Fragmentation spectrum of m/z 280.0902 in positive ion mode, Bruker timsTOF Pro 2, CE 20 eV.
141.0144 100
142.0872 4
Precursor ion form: [M+H]+
Elemental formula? C13H11F2N3O2
Structure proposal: O=C(NCc1nc(C2CC2)no1)c1cccc(F)c1F
